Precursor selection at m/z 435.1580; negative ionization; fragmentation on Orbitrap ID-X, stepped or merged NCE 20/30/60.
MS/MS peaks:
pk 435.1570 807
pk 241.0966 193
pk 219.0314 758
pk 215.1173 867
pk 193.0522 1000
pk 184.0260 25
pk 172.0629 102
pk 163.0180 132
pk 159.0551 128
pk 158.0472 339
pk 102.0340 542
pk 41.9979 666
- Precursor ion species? [M-H]-
- Empirical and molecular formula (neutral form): C24H25ClN4O2
- Propose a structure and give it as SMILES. CC(C)Cn1nc(CC(=O)NCCc2c[nH]c3ccc(Cl)cc23)c2ccccc2c1=O
